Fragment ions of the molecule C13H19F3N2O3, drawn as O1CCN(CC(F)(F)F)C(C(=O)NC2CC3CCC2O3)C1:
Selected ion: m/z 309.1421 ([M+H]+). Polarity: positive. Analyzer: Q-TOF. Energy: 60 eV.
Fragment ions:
77.0392/2, 80.0497/4 C5H6N+, 83.0106/9 C2H2F3+, 85.0524/3 C4H7NO+, 92.0311/49 C3H4F2N+, 110.0216/42 C3H3F3N+, 112.0373/96 C3H5F3N+, 124.0375/5 C4H5F3N+, 130.0468/3 C6H6F2N+, 138.0531/55 C5H7F3N+, 140.0689/85 C5H9F3N+, 150.0532/19 C6H7F3N+, 168.0637/100 C6H9F3NO+
